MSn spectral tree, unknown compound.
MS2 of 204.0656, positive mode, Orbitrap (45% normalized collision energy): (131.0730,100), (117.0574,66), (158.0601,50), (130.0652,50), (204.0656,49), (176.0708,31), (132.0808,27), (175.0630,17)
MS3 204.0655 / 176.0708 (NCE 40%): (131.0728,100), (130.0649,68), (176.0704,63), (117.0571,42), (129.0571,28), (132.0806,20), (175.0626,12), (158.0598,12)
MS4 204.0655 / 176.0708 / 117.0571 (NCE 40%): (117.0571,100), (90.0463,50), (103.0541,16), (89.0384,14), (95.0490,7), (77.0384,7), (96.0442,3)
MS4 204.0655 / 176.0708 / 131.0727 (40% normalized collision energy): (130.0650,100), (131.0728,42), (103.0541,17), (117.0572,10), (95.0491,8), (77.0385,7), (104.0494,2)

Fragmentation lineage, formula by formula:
C11H10NO3+, minus CO gives C10H10NO2+, minus C2H3O2 gives C8H7N+
C11H10NO3+, minus CO gives C10H10NO2+, minus CHO2 gives C9H9N+
ADDUCT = [M+H]+
FORMULA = C11H9NO3
SMILES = Cc1nc(-c2ccco2)ccc1C(=O)O
NAME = 6-(furan-2-yl)-2-methylpyridine-3-carboxylic acid
